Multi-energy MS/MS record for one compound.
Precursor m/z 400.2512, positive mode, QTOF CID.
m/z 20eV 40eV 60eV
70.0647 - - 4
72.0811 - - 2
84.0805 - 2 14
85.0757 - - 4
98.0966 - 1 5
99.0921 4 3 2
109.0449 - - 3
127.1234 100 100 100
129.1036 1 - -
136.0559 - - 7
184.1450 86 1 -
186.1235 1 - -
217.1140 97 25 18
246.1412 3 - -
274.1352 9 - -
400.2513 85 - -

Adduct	[M+H]+
Fragments	217.1140 C13H14FN2+, 184.1450 C9H18N3O+, 127.1234 C7H15N2+, 84.0805 C5H10N+
Formula	C22H30FN5O
Smiles	CC1(C)CN(C(=O)C(C)(C)N2CCNCC2)C1c1nccn1-c1ccc(F)cc1
